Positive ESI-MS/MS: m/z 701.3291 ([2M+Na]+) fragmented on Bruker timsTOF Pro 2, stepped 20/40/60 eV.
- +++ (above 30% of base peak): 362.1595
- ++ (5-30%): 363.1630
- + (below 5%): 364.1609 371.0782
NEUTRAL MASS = 339.1695
FORMULA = C18H21N5O2
RDBE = 11
